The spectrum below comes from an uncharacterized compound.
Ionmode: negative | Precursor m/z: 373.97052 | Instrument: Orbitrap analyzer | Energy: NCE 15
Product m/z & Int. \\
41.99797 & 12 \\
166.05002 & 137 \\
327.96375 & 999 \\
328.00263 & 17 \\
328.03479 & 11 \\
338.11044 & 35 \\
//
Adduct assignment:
[M+HCOO]-
Q: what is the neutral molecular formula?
C12H12BrNO3S
Proposed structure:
CC(O)(CNC(=O)c1cc(Br)cs1)c1ccco1
